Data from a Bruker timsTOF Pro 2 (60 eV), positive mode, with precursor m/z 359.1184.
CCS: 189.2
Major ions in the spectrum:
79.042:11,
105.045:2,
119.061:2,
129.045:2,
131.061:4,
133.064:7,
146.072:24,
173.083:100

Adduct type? [M+H]+
Composition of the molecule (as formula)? C17H18N4O3S
Annotation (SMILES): c1(S(=O)(=O)Nc2cc(-c3ccncc3)nn2C)ccc(OC)cc1C
